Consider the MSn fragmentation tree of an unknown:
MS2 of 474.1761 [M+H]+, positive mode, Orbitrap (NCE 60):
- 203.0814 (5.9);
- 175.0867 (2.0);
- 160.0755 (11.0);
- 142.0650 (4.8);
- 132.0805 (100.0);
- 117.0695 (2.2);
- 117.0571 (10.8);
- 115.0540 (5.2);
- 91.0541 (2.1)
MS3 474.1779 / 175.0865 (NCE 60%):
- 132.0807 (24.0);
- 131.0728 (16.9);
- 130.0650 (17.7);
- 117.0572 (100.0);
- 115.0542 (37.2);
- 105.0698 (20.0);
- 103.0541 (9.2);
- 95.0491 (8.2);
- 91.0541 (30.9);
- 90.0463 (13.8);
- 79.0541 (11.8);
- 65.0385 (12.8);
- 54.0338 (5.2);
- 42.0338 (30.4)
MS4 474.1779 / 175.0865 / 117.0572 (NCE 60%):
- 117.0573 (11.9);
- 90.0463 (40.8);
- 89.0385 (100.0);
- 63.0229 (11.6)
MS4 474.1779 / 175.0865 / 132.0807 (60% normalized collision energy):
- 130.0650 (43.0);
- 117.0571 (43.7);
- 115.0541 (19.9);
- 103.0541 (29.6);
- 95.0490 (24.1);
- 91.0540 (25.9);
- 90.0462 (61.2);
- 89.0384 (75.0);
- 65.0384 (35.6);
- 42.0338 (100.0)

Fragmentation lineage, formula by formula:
C25H24N5O5+, minus C15H13N3O4 gives C10H11N2O+, minus C2H4NO gives C8H7N+
C25H24N5O5+, minus C15H13N3O4 gives C10H11N2O+, minus CHNO gives C9H10N+
1. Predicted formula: C25H23N5O5
2. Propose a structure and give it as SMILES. Cc1cc(-c2cc(C(=O)NCc3cccc(C4(C)NC(=O)NC4=O)c3)c3c(C)noc3n2)c(C)o1
